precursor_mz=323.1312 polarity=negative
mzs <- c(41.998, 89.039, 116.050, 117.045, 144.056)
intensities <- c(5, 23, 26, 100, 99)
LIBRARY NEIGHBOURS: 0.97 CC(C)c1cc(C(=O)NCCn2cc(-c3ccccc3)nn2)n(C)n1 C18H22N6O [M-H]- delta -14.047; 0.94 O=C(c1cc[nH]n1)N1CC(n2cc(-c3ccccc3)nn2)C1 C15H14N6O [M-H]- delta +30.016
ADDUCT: [M-H]-
FORMULA: C18H17FN4O
FRAGMENTS: 41.998 CNO-
DIAGNOSTIC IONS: 41.998 = cyanate
GROUPS: amide, benzene ring, aryl fluoride
SMILES: Cc1cccc(C(=O)NCCn2cc(-c3ccccc3)nn2)c1F
INSTRUMENT: Orbitrap ID-X
COLLISION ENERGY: NCE 60
